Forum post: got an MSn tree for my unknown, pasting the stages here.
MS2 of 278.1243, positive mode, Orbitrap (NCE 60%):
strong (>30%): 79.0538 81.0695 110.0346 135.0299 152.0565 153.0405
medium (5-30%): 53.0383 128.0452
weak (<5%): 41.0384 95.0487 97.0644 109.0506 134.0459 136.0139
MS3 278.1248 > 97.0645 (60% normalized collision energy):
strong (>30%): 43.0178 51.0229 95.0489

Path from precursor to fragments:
C12H16N5O3+ -(C6H7N5O2)-> C6H9O+
adduct: [M+H]+
formula: C12H15N5O3
class: Nucleosides, nucleotides, and analogues / Nucleoside and nucleotide analogues
smiles: C=C1C(CO)C(O)CC1n1cnc2c(=O)nc(N)[nH]c21
name: Entecavir
